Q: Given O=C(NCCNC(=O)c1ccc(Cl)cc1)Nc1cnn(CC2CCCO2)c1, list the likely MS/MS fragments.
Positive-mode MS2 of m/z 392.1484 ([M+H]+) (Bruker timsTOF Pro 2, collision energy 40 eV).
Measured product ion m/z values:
Abundant, over 30%: 138.995, 168.114, 182.037
Less abundant, 5 to 30%: 84.056, 85.065, 111.000, 194.093, 237.134
Low abundance, up to 5%: 67.054, 96.056
Ion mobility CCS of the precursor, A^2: 200.2
